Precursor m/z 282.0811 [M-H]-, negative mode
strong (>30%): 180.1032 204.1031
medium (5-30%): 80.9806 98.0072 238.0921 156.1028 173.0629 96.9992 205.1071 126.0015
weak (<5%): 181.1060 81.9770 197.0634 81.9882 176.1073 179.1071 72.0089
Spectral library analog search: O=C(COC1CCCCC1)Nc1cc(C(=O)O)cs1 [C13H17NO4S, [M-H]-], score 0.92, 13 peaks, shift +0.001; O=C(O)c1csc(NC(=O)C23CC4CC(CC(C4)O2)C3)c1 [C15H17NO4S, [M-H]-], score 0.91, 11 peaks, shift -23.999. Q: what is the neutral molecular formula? C13H17NO4S. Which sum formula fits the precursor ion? C13H16NO4S-. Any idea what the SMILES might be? CC(C)C1CCOC1C(=O)Nc1cc(C(=O)O)cs1. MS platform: Bruker timsTOF Pro 2. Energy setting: 40 eV. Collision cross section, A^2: 164.8.
